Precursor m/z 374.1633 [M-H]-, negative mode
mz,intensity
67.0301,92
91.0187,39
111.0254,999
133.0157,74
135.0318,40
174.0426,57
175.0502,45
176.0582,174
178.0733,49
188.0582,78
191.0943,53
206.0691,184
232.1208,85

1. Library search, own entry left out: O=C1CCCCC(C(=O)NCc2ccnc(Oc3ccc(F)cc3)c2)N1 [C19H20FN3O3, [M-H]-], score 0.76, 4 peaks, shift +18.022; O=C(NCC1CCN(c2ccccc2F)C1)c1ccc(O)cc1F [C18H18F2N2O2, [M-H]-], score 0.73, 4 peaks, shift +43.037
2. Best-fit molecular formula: C18H22FN5O3
3. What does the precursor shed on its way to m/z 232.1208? C7H7FO2
4. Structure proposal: Fc1ccc(OCC(O)CNc2nc3c(cnn3C(C)(C)C)c(=O)[nH]2)cc1
5. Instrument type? Orbitrap ID-X
6. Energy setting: 60% (normalized)
